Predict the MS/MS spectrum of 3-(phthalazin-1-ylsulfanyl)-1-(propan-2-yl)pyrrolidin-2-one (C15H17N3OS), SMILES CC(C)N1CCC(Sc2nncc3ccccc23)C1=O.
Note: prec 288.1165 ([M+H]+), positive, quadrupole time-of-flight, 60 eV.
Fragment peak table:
mzs = [84.0446, 102.0339, 103.0414, 104.0491, 112.0761, 116.0166, 117.0575, 129.0449, 130.0583, 131.0607, 155.0610, 161.0175, 163.0320, 168.0686, 169.0758, 197.0716]
intensities = [30, 54, 30, 30, 24, 55, 73, 66, 27, 100, 25, 28, 30, 59, 68, 44]
label = ["C4H6NO+", "", "", "", "C6H10NO+", "C4H6NOS+", "", "C8H5N2+", "", "C8H7N2+", "", "C8H5N2S+", "C8H7N2S+", "", "", ""]
